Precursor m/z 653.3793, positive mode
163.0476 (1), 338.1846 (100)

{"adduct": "[2M+Na]+", "neutral_mass": "315.1947", "formula": "C18H25N3O2", "fragments": "338.1846 C18H25N3NaO2+", "rdbe": "8", "smiles": "O=C(CNC(=O)NCC1(Cc2ccccc2)CCC1)NC1CC1", "instrument": "Bruker timsTOF Pro 2", "collision_energy": "40 eV", "ccs": "259.3"}
